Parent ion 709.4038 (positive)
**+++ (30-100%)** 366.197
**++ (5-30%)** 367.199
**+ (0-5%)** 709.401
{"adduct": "[2M+Na]+", "formula": "C17H27F2N3O2", "instrument": "Bruker timsTOF Pro 2", "collision_energy": "20 eV", "ccs": "276.2"}
